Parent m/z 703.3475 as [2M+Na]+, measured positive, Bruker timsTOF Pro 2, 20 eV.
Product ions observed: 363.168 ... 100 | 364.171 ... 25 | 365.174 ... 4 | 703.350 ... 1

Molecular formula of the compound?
C20H24N2O3
